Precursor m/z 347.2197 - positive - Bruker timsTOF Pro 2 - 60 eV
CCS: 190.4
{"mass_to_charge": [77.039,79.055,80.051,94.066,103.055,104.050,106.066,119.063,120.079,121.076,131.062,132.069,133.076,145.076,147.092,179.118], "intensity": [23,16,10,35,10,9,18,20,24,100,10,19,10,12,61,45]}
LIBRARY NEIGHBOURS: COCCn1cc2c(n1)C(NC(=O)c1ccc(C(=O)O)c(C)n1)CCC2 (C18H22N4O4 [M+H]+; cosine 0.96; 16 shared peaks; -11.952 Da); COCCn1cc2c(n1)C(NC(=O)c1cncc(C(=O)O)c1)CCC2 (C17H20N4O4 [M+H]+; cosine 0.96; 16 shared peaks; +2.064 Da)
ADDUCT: [M+H]+
FORMULA: C17H26N6O2
FRAGMENTS: 179.118 C10H15N2O+; 147.092 C9H11N2+; 145.076 C9H9N2+; 132.069 C8H8N2+; 121.076 C7H9N2+; 119.063 C7H7N2+; 106.066 C7H8N+; 80.051 C5H6N+
RDBE: 8
SMILES: n1(CCOC)cc2c(n1)C(NC(=O)c1cn(C(C)(C)C)nn1)CCC2
